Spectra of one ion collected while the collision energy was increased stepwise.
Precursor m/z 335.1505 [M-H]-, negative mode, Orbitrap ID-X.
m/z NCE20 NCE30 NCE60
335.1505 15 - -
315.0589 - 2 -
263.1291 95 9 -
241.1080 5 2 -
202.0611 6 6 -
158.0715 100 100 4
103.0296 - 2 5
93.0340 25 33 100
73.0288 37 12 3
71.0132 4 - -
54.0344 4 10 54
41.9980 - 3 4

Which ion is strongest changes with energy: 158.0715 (C9H8N3-) at the low end, 93.0340 (C6H5O-) at the high end.
1. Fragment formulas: 263.1291 C16H15N4-, 158.0715 C9H8N3-, 93.0340 C6H5O-, 73.0288 C3H5O2-, 54.0344 C3H4N-
2. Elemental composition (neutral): C19H20N4O2
3. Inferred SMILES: CC(Oc1ccccc1)C(=O)NCc1cc(-c2ccncc2)nn1C
